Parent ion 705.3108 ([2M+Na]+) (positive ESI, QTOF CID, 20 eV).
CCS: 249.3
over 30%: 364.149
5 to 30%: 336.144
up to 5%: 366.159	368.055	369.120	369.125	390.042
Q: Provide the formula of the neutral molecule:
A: C16H19N7O2
Q: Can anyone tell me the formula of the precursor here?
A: C32H38N14NaO4+
Q: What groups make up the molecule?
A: amide; benzene ring
Q: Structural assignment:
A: C(=O)(C(C)n1nnc(-c2ccccc2)n1)N(C)Cc1nc(CC)no1
Q: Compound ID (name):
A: N-[(3-ethyl-1,2,4-oxadiazol-5-yl)methyl]-N-methyl-2-(5-phenyl-2H-1,2,3,4-tetrazol-2-yl)propanamide
